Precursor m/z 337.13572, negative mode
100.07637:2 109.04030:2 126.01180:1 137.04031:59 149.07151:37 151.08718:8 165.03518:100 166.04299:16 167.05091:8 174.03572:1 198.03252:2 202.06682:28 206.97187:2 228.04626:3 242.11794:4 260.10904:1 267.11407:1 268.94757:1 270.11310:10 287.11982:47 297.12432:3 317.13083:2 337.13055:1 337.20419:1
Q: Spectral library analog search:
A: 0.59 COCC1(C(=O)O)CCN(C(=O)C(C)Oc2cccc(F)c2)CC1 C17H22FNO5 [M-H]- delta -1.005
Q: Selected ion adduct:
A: [M-H]-
Q: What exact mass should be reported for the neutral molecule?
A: 338.1442
Q: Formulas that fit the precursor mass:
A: C12H20F6N2O2 (+0.3 ppm), C12H23FN4O4S (+1.8 ppm), C17H20F2N2O3 (-3.6 ppm), C15H19F5N2O (+3.7 ppm); 28 CHNOPSFCl formulas within 5 ppm
Q: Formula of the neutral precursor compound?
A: C17H20F2N2O3
Q: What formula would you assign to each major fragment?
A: 287.11982 C16H16FN2O2-, 202.06682 C12H9FNO-, 151.08718 C8H11N2O-, 149.07151 C8H9N2O-, 137.04031 C8H6FO-
Q: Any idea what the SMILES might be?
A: CC(C)N1C(=O)CCC1C(=O)NC1(c2c(F)cccc2F)COC1
Q: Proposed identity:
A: (2S)-N-[3-(2,6-difluorophenyl)oxetan-3-yl]-5-oxo-1-(propan-2-yl)pyrrolidine-2-carboxamide
Q: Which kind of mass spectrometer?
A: Orbitrap ID-X
Q: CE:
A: NCE 20
